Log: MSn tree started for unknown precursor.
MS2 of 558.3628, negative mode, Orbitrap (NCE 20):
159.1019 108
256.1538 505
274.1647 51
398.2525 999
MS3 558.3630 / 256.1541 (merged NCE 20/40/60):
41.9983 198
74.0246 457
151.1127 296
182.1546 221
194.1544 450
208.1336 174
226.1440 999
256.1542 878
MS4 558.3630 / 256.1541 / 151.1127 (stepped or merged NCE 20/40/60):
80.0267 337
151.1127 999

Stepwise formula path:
C29H52NO9-, minus C16H30O5 gives C13H22NO4-, minus C3H7NO3 gives C10H15O-
Question: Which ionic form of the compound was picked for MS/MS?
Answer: [M-H]-
Question: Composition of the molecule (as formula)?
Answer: C29H53NO9
Question: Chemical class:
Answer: Amino acids, peptides, and analogues
Question: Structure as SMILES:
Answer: C(CC(C)C)C(CC(=O)OC(CCCCC(C)C)CC(=O)NC(CO)C(=O)O)OC(=O)CC(O)CCC(C)C
